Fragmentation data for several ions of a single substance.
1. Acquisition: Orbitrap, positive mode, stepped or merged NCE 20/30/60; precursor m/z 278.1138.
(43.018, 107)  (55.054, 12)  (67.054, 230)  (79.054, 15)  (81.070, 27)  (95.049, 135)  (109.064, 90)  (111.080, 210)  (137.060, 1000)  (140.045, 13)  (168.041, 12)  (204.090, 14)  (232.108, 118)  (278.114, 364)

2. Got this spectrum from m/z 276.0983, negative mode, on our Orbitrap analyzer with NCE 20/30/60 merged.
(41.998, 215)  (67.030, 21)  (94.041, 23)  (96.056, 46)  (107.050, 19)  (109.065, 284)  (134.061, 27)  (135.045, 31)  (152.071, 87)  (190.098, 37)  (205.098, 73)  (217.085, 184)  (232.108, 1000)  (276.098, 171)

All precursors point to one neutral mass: 277.1065 from 278.1138 as [M+H]+, 277.1056 from 276.0983 as [M-H]-.
Q: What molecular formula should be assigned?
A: C13H15N3O4
Q: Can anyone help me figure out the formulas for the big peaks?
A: from the [M+H]+ precursor, 232.108 C12H14N3O2+; 137.060 C8H9O2+; 111.080 C7H11O+; 95.049 C6H7O+; 67.054 C5H7+
Q: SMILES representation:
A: Cc1oc(C)c(C(=O)Nc2cnn(CC(=O)O)c2)c1C
